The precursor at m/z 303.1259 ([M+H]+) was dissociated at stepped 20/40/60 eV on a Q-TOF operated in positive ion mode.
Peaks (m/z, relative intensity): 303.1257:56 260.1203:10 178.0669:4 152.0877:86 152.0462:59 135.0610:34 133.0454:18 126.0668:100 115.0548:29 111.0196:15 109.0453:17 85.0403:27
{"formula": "C15H15FN4O2", "smiles": "COc1cc(NC(=O)NC2(c3ccccc3F)CC2)ncn1"}
